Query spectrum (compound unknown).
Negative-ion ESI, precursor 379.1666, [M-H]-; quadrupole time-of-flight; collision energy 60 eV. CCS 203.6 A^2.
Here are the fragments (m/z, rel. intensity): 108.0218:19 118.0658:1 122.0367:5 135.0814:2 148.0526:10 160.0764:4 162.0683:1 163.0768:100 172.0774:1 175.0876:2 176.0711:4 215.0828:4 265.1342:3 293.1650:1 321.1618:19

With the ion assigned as [M-H]-, the free molecule has mass 379.1666 + 1.0073 = 380.1739.
How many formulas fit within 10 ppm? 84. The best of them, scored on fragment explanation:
C13H26FN6O4P +0.4 ppm, 100%
C12H28ClF3N6S +0.5 ppm, 99%
C22H24N2O4 +0.7 ppm, 100%
C15H24N8O2S -1.1 ppm, 100%
C16H25N6O3P +3.4 ppm, 100%
Coverage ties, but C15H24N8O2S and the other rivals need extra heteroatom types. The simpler C22H24N2O4 is right (+0.7 ppm; RDBE 12).
Going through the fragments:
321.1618 C20H21N2O2-, loss of C2H2O2
215.0828 C12H11N2O2-, loss of C10H12O2
176.0711 C10H10NO2-, loss of C12H13NO2
163.0768 C10H11O2-, loss of C12H12N2O2
160.0764 C10H10NO-, loss of C12H13NO3
148.0526 C9H8O2-, loss of C13H15N2O2
122.0367 C7H6O2-, loss of C15H17N2O2
108.0218 C6H4O2-, loss of C16H19N2O2
The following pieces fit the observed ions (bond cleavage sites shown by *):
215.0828 *CC(=O)Nc1ccc2c(c1)CCCC(=O)N2
163.0768 *Oc1cccc2c1OC(C)(C)C2
160.0764 *c1ccc2c(c1)CCCC(=O)N2
The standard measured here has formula C22H24N2O4 and structure CC1(C)Cc2cccc(OCC(=O)Nc3ccc4c(c3)CCCC(=O)N4)c2O1.
